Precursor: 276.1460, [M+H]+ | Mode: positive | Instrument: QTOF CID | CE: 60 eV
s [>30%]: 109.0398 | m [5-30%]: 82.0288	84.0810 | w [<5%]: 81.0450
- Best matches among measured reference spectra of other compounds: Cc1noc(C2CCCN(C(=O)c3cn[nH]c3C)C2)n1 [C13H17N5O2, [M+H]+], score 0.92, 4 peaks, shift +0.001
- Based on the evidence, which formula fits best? C13H17N5O2
- Best-matching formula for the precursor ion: C13H18N5O2+
- For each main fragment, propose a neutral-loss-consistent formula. 109.0398 C5H5N2O+; 84.0810 C5H10N+; 82.0288 C4H4NO+
- Rings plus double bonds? 8
- Connectivity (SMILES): Cc1[nH]ncc1C(=O)NC1CCCC1Oc1cn[nH]c1
